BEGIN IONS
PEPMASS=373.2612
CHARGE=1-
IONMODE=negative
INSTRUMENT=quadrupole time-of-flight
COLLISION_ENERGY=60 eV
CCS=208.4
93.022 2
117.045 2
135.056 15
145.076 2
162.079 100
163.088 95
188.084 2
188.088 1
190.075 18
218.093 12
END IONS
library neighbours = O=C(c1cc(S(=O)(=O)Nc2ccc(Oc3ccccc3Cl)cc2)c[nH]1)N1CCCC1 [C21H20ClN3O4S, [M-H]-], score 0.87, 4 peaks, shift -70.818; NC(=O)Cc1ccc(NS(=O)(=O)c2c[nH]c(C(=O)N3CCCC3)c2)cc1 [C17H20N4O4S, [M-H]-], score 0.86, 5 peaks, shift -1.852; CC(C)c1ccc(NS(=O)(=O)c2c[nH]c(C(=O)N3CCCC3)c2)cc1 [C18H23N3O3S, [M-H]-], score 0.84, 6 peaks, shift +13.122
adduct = [M-H]-
candidate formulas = C21H34N4O2 (+0.8 ppm), C11H32F2N10O2 (+1.9 ppm), C21H39FO2S (+8.0 ppm); 18 CHNOPSFCl formulas within 10 ppm
formula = C21H34N4O2
smiles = CC1CCN(C(CNC(=O)c2c[nH]c(C(=O)N3CCCC3)c2)C(C)C)CC1
